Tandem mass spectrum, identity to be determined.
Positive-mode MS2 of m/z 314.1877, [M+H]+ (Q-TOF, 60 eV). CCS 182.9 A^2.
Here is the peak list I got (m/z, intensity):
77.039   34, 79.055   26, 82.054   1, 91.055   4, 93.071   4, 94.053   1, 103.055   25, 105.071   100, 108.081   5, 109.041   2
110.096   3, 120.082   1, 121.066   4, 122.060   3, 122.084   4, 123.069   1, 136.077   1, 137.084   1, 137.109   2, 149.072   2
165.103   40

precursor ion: C18H24N3O2+
formula: C18H23N3O2
rdbe: 9
name: 2-(3-tert-butyl-6-oxo-1,6-dihydropyridazin-1-yl)-N-[(4-methylphenyl)methyl]acetamide
smiles: Cc1ccc(CNC(=O)Cn2nc(C(C)(C)C)ccc2=O)cc1
